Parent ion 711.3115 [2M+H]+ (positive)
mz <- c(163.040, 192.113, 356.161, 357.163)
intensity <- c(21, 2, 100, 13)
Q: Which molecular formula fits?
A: C19H21N3O4
Q: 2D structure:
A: COc1ccnc(N2CCN(C(=O)c3cccc4c3OCCO4)CC2)c1
Q: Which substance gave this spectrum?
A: 1-(2,3-dihydro-1,4-benzodioxine-5-carbonyl)-4-(4-methoxypyridin-2-yl)piperazine
Q: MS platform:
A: Bruker timsTOF Pro 2
Q: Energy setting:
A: 40 eV
Q: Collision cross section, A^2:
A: 267.5
